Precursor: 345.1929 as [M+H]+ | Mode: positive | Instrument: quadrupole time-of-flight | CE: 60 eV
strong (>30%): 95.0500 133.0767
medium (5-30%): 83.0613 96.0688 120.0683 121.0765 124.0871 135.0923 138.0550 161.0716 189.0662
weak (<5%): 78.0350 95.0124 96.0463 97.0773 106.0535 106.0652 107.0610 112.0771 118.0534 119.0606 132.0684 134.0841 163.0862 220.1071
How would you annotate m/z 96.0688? C5H8N2+
Top-ranked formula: C18H24N4O3
RDBE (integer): 9
Q: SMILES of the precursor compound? C1(C(=O)N(C)Cc2ccoc2C)CCC(=O)N(C)C1c1nccn1C
